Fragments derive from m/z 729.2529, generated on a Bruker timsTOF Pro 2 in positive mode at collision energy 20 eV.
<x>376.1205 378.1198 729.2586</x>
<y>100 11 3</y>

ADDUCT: [2M+Na]+
FORMULA: C18H19N5OS
